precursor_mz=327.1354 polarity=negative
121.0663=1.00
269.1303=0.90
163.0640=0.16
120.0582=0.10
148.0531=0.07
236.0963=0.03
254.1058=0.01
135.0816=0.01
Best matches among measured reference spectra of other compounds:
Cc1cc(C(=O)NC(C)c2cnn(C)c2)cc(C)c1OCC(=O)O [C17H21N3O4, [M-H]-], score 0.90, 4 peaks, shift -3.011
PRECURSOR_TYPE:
[M-H]-
What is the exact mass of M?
328.1423
Elemental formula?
C18H20N2O4
Peak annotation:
269.1303 C16H17N2O2-; 163.0640 C9H9NO2-; 121.0663 C8H9O-
Proposed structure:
Cc1cc(C(=O)NC(C)c2cccnc2)cc(C)c1OCC(=O)O
Which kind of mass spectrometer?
Bruker timsTOF Pro 2
Which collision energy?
40 eV
CCS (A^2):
181.5
